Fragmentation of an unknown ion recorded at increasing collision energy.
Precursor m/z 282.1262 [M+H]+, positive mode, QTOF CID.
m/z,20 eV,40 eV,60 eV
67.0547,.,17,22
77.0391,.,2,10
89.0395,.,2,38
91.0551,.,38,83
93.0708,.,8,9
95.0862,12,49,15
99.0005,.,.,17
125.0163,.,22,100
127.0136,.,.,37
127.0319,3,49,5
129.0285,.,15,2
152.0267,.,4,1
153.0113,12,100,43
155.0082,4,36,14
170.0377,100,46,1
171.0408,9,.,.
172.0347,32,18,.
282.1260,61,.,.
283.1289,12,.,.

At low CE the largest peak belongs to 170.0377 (C8H9ClNO+); by high CE, 125.0163 (C7H6Cl+) is largest.
- Fragment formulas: 170.0377 C8H9ClNO+; 153.0113 C8H6ClO+; 127.0319 C7H8Cl+; 125.0163 C7H6Cl+; 95.0862 C7H11+; 91.0551 C7H7+; 89.0395 C7H5+; 77.0391 C6H5+
- Formula: C15H20ClNO2
- Annotation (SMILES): Cc1cccc(C(=O)NC2CCC(CO)CC2)c1Cl
